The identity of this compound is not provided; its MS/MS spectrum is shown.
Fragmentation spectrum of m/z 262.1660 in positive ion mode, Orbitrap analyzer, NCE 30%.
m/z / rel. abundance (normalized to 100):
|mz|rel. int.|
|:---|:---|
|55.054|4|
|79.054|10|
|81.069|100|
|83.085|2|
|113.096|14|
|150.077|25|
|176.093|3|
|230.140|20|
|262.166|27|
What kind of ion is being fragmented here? [M+H]+. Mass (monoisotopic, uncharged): 261.1590. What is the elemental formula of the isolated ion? C13H20N5O+. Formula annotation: C13H19N5O. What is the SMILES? COC1CC(Nc2ncnc3c2cnn3C)C1(C)C.
